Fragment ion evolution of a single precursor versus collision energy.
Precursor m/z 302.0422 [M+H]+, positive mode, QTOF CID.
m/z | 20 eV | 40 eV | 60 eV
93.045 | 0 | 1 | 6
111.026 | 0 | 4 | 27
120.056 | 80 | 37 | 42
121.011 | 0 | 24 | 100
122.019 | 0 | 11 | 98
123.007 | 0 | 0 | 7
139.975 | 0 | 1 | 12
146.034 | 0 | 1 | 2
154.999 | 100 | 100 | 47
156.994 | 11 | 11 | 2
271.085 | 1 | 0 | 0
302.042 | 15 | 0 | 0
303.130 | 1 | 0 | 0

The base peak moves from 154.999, C7H7S2+, at the lowest energy to 121.011, C7H5S+, at the highest.
{"formula": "C14H11N3OS2", "smiles": "N#Cc1cnccc1NC(=O)C1SCCc2sccc21"}
